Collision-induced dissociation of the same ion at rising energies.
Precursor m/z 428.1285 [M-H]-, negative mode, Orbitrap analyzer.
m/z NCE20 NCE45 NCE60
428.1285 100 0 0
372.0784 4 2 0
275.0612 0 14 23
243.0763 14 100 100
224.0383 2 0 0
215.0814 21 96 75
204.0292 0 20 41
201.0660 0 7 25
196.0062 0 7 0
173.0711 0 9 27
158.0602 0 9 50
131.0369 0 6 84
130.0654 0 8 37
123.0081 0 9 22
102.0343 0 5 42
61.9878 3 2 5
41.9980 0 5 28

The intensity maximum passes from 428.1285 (C21H22N3O5S-) at low energy to 243.0763 (C13H11N2O3-) at high energy.
FRAGMENTS	243.0763 C13H11N2O3-, 215.0814 C12H11N2O2-, 201.0660 C11H9N2O2-, 173.0711 C10H9N2O-, 102.0343 C7H4N-, 41.9980 CNO-
FORMULA	C21H23N3O5S
NAME	N-(4-{4-METHOXY-3-[METHYL(4-METHYLPHENYL)SULFAMOYL]PHENYL}-3-METHYL-1,2-OXAZOL-5-YL)ACETAMIDE
SMILES	COc1ccc(-c2c(C)noc2NC(C)=O)cc1S(=O)(=O)N(C)c1ccc(C)cc1
